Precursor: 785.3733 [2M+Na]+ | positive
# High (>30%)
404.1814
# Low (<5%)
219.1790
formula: C19H23N7O2
instrument: Bruker timsTOF Pro 2
collision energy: stepped 20/40/60 eV
ccs: 286.8
